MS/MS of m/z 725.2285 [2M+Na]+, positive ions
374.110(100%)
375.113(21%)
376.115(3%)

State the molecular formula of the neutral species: C17H16F3N3O2. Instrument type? Bruker timsTOF Pro 2. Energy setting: 40 eV. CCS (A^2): 249.4.
